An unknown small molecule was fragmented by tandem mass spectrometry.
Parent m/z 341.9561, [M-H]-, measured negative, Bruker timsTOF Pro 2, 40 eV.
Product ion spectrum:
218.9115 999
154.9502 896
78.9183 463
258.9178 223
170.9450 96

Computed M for [M-H]-: 341.9561 + 1.0073 = 342.9634
The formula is C11H10BrN3O3S (+2.2 ppm, RDBE 8).
So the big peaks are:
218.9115 C6H4BrO2S-, loss of C5H5N3O
154.9502 C6H4Br-, loss of C5H5N3O3S
78.9183 Br-, loss of C11H9N3O3S; bromide
Everything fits c1cc(Br)ccc1S(=O)(=O)Nc1noc(C2CC2)n1, a C11H10BrN3O3S molecule.
